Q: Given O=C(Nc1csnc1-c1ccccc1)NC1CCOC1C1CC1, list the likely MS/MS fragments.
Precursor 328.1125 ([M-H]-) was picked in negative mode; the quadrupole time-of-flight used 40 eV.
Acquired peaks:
70.984:72 71.992:100 97.971:4 175.034:25[C9H7N2S-]
